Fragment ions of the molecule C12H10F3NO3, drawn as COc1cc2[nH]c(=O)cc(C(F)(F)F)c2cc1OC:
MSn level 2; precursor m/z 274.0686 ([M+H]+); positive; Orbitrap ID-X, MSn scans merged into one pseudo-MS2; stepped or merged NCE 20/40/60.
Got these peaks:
274.0691:999 258.0373:641 236.0518:477 230.0424:705 213.0397:218 212.0319:344 192.0255:154 170.0236:234
